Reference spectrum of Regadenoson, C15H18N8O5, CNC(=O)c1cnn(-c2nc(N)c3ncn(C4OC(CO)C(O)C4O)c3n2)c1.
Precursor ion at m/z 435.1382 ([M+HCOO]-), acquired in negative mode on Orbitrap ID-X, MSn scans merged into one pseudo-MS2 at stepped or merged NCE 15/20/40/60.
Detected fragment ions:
389.131 100 C15H17N8O5-
257.090 71
132.031 32 C5H2N5-
200.068 8 C8H6N7-
66.010 6
173.058 6
230.079 5
199.037 4
67.030 4 C3H3N2-
133.015 4
107.036 4
149.058 3
